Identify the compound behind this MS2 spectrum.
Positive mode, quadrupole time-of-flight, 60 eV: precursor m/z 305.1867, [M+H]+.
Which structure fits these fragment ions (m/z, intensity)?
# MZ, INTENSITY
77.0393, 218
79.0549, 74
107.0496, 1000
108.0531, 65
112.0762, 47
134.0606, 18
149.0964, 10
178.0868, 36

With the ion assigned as [M+H]+, the free molecule has mass 305.1867 - 1.0073 = 304.1794.
15 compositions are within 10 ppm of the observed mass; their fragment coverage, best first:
C17H24N2O3 +2.4 ppm, 100%
C11H25N6O2P +5.8 ppm, 96%
C10H21FN8O2 +7.5 ppm, 96%
C10H24N8OS +0.1 ppm, 94%
Fragment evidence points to C17H24N2O3; deviation +2.4 ppm, 7 rings plus double bonds.
Fragment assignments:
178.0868 C10H12NO2+, loss of C7H13NO
112.0762 C6H10NO+, loss of C11H15NO2
107.0496 C7H7O+, loss of C10H18N2O2
79.0549 C6H7+, loss of C11H18N2O3
77.0393 C6H5+, loss of C11H20N2O3; phenyl
Interpreted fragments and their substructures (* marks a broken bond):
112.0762 *CCNC(=O)C(*)(C)C
107.0496 *Cc1cccc(O*)c1
79.0549 *c1cccc(*)c1
77.0393 *c1cccc(*)c1
The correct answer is 3,3-dimethyl-4-{2-[3-(propan-2-yloxy)phenyl]acetyl}piperazin-2-one, C17H24N2O3, SMILES N1(C(=O)Cc2cccc(OC(C)C)c2)CCNC(=O)C1(C)C.
